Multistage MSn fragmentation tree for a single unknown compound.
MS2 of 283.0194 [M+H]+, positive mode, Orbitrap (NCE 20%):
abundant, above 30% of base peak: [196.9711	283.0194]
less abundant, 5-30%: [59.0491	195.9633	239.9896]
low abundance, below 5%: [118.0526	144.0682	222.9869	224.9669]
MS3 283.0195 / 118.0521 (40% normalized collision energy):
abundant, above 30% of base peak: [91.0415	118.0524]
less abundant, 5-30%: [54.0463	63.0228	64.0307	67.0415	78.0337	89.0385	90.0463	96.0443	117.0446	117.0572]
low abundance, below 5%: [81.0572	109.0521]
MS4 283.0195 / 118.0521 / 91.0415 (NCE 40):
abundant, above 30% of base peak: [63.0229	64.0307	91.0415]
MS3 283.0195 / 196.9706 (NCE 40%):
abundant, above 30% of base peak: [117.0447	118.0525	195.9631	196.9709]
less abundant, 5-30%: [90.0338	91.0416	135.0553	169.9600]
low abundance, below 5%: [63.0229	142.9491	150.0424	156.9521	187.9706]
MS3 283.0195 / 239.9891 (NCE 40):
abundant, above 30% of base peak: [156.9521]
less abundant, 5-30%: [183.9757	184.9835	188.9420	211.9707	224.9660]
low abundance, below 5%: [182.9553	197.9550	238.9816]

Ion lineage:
C10H12BrN4O+, minus CH3N2 gives C9H9BrN2O+
{"formula": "C10H11BrN4O", "smiles": "COCCn1cc(-c2cncc(Br)c2)nn1"}
